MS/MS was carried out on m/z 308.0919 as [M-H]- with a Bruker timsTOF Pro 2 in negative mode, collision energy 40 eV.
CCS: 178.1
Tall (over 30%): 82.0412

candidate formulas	C13H16ClN5O2 (-0.2 ppm), C11H20FN3O2S2 (+3.5 ppm), C8H18F3N3O4S (+7.0 ppm), C11H15ClF3N5 (+7.7 ppm), C10H19F4NO3S (-9.7 ppm); 47 CHNOPSFCl formulas within 10 ppm
formula	C13H16ClN5O2
groups	amide, pyridine, aryl chloride
smiles	CCOc1ncc(C(=O)NCCn2cnnc2C)cc1Cl
